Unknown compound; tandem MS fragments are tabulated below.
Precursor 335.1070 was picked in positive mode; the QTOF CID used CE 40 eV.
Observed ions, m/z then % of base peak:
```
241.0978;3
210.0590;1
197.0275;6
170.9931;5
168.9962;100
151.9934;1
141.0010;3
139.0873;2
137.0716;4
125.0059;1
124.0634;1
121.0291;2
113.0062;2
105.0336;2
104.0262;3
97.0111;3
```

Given [M+H]+, one obtains M = 335.1070 - 1.0073 = 334.0997 Da.
Accurate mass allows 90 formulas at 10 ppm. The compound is C16H18N2O4S (+3.0 ppm, 9 rings plus double bonds).
Consistent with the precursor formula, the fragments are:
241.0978 C14H13N2O2+, loss of C2H6O2S
197.0275 C9H9O3S+, loss of C7H10N2O
168.9962 C7H5O3S+, loss of C9H14N2O
137.0716 C7H9N2O+, loss of C9H10O3S
Fragment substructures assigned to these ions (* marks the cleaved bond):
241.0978 *c1ccccc1C(=O)N(C)c1ccc(OC)nc1
197.0275 *C(=O)c1ccccc1S(=O)(=O)CC
168.9962 *C(=O)c1ccccc1S(*)(=O)=O
137.0716 *N(C)c1ccc(OC)nc1
Assigned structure CCS(=O)(=O)c1ccccc1C(=O)N(C)c1ccc(OC)nc1; molecular formula C16H18N2O4S.
